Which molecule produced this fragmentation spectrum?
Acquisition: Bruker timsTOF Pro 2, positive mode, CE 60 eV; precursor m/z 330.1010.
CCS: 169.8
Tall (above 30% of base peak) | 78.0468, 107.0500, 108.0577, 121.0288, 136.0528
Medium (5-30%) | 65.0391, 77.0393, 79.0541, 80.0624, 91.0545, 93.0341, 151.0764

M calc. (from [M+H]+): 330.1010 - 1.0073 = 329.0937 Da
Of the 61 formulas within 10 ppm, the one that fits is C14H19NO6S (+1.3 ppm, RDBE 6).
Formulas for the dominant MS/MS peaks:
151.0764 C9H11O2+, loss of C5H9NO4S
136.0528 C8H8O2+, loss of C6H12NO4S
108.0577 C7H8O+, loss of C7H12NO5S
107.0500 C7H7O+, loss of C7H13NO5S
91.0545 C7H7+, loss of C7H13NO6S
77.0393 C6H5+, loss of C8H15NO6S; phenyl
65.0391 C5H5+, loss of C9H15NO6S
Match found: C14H19NO6S / O=C(O)C1CCCN1S(=O)(=O)c1cc(OC)c(OC)cc1C
